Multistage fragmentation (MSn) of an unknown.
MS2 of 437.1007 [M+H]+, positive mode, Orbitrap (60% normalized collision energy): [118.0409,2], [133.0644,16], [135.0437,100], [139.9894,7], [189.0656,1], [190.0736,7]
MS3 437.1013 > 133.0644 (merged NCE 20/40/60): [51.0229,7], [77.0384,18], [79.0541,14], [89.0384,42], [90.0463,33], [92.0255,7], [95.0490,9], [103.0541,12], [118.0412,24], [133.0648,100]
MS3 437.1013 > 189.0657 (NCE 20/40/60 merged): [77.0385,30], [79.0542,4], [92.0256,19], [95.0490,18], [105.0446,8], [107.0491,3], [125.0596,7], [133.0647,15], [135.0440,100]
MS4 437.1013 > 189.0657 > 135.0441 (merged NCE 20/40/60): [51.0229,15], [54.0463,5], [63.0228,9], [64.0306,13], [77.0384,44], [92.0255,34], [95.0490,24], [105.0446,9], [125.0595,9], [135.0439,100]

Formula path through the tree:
C22H18ClN4O4+ -(C12H9ClN2O2)-> C10H9N2O2+ -(C2H2N2)-> C8H7O2+
Formula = C22H17ClN4O4
Smiles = COc1ccc(-c2nnc(COc3ccc(NC(=O)c4cccnc4Cl)cc3)o2)cc1
Name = 2-CHLORO-N-(4-{[5-(4-METHOXYPHENYL)-1,3,4-OXADIAZOL-2-YL]METHOXY}PHENYL)PYRIDINE-3-CARBOXAMIDE
